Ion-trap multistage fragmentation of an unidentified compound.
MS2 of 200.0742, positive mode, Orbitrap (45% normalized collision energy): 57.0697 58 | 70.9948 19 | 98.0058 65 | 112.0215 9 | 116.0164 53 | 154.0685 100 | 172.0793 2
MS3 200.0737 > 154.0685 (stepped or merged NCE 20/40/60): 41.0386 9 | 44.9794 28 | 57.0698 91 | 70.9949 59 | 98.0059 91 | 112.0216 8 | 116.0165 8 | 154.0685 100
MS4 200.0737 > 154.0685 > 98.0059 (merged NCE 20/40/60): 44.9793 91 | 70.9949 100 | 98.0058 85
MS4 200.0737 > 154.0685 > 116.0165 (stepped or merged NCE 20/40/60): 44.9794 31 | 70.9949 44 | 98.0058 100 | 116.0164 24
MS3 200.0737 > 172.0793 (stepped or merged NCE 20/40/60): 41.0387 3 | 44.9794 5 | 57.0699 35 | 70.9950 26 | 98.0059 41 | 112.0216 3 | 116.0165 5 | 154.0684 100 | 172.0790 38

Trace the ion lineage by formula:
C9H14NO2S+ -(CH2O2)-> C8H12NS+ -(C4H8)-> C4H4NS+
C9H14NO2S+ -(CO)-> C8H14NOS+
Ionized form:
[M+H]+
Molecular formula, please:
C9H13NO2S
Connectivity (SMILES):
CC(C)(C)c1nc(CC(=O)O)cs1
